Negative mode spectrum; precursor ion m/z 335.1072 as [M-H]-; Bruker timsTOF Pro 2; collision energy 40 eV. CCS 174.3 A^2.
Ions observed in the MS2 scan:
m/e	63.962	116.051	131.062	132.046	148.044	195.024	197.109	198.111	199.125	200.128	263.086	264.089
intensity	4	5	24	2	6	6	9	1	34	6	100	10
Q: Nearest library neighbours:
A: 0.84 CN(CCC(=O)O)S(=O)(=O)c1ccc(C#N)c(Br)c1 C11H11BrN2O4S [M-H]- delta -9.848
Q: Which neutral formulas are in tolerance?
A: C16H20N2O4S (+0.3 ppm), C9H20N8O2S2 (-1.7 ppm), C18H18F2O4 (-8.4 ppm); 76 CHNOPSFCl formulas within 10 ppm
Q: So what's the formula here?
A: C16H20N2O4S
Q: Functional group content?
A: carboxylic acid, nitrile, sulfonamide, benzene ring
Q: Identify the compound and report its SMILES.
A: c1(S(=O)(=O)N(CCC(=O)O)C2CCCC2)cccc(CC#N)c1
